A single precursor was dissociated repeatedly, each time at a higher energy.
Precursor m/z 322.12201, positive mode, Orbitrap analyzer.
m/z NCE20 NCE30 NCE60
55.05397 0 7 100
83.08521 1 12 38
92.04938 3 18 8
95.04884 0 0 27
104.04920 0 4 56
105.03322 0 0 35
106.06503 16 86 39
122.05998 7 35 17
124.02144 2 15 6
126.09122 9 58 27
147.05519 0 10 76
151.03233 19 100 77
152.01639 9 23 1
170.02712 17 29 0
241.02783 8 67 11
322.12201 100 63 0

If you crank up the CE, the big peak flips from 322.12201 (C15H20N3O3S+) to 55.05397 (C4H7+).
{"adduct": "[M+H]+", "fragments": "170.02712 C7H8NO2S+; 152.01639 C7H6NOS+; 151.03233 C7H7N2S+; 147.05519 C8H7N2O+; 126.09122 C7H12NO+; 124.02144 C6H6NS+; 122.05998 C7H8NO+; 106.06503 C7H8N+", "formula": "C15H19N3O3S", "smiles": "CC1CCN(C(=O)C2=NN(C)c3ccccc3S2(=O)=O)CC1"}
